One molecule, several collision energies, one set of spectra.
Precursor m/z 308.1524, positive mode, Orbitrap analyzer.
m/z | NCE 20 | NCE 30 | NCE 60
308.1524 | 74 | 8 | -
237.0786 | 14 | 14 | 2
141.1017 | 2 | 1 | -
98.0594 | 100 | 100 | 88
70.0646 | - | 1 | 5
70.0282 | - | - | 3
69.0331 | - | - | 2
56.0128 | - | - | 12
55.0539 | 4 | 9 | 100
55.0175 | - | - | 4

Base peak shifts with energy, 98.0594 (C5H8NO+) first, then 55.0539 (C4H7+) at the top of the ramp.
adduct: [M+H]+
fragments: 237.0786 C12H14ClN2O+; 98.0594 C5H8NO+; 56.0128 C2H2NO+; 55.0539 C4H7+
formula: C16H22ClN3O
smiles: Cc1ccc(Cl)cc1N1CCN(C(=O)N2CCCC2)CC1
